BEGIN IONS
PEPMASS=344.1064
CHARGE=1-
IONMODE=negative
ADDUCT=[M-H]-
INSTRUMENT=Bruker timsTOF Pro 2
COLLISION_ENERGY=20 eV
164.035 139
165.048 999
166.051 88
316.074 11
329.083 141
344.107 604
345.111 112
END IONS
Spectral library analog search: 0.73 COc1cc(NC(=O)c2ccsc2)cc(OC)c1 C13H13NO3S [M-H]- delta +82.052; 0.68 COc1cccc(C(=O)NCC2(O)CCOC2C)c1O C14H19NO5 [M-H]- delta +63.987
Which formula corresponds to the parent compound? C19H20ClNO3
Looking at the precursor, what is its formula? C19H19ClNO3-
Structure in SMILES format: c1(Cl)cccc(C2(C(=O)Nc3ccc(OC)c(OC)c3)CCC2)c1
